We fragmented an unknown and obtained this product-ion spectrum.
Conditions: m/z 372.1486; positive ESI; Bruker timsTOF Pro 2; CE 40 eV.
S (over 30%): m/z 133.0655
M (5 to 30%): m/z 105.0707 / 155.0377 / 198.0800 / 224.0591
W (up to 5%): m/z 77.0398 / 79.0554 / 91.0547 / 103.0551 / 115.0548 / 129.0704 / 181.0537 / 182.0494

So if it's [M+H]+, the molecule itself is 372.1486 - 1.0073 = 371.1413 Da.
77 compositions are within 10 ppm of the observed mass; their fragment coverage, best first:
C18H21N5O2S -0.7 ppm, 100%
C13H22ClN9S +1.6 ppm, 100%
C15H19F2N5O4 +2.2 ppm, 100%
C20H22ClN3O2 +3.4 ppm, 100%
The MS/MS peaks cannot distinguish C20H22ClN3O2 from C18H21N5O2S. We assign C20H22ClN3O2 (+3.4 ppm error, RDBE 11).
Fragment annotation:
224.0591 C10H11ClN3O+, loss of C10H12O
198.0800 C9H13ClN3+, loss of C11H10O2
182.0494 C8H9ClN3+, loss of C12H14O2
181.0537 C9H10ClN2+, loss of C11H13NO2
155.0377 C7H8ClN2+, loss of C13H15NO2
133.0655 C9H9O+, loss of C11H14ClN3O
115.0548 C9H7+, loss of C11H16ClN3O2
105.0707 C8H9+, loss of C12H14ClN3O2
Substructures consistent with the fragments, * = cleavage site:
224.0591 *C(=O)N1CCN(c2ccc(Cl)cn2)CC1
198.0800 *N1CCN(c2ccc(Cl)cn2)CC1
181.0537 *CCN(CC*)c1ccc(Cl)cn1
133.0655 *C1OCCc2ccccc21
Verdict: O=C(CC1OCCc2ccccc21)N1CCN(c2ccc(Cl)cn2)CC1 (formula C20H22ClN3O2).
